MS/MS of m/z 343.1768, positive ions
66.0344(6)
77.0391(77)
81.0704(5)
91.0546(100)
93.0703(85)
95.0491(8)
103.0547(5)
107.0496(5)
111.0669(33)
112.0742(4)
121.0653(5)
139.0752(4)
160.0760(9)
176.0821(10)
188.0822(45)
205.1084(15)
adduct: [M+H]+
neutral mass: 342.1692
candidate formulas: C18H22N4O3 (+1.0 ppm), C10H26N6O5S (+2.9 ppm), C14H26F3N2O2P (+3.3 ppm); 49 CHNOPSFCl formulas within 10 ppm
formula: C18H22N4O3
fragments: 93.0703 C7H9+; 91.0546 C7H7+; 77.0391 C6H5+
diagnostic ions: 77.0391 = phenyl
smiles: O=C(NCc1nc(COc2ccccc2)n[nH]1)C1CC12CCOCC2
instrument: Bruker timsTOF Pro 2
collision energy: 40 eV
ccs: 190.1
